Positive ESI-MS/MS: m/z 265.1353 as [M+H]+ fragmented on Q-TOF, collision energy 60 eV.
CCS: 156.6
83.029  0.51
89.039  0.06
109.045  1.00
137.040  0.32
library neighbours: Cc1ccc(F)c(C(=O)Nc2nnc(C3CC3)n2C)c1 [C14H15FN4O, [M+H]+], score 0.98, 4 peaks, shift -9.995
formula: C14H17FN2O2
fragments: 137.040 C8H6FO+; 109.045 C7H6F+; 89.039 C7H5+
diagnostic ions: 109.045 = fluorobenzyl
smiles: c1cc(F)c(C(=O)N2CCCC(C(N)=O)C2)cc1C
